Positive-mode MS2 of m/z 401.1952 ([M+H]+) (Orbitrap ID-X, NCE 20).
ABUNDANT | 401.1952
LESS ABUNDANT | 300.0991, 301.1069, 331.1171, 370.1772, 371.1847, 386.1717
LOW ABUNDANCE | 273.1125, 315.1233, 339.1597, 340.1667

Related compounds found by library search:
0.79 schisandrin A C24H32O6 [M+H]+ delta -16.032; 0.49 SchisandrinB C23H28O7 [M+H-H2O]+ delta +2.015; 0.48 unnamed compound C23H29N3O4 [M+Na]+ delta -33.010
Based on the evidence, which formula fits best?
C23H28O6
Determine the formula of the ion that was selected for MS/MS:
C23H29O6+
Product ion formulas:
386.1717 C22H26O6+; 371.1847 C22H27O5+; 331.1171 C18H19O6+; 301.1069 C17H17O5+; 300.0991 C17H16O5+
Identify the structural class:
Phenylpropanoids and polyketides > Tannins > Hydrolyzable tannins
In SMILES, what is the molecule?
COc1cc2c(c(OC)c1OC)-c1c(cc3c(c1OC)OCO3)CC(C)C(C)C2
What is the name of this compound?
Schisandrin B
Occurs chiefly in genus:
Schisandra
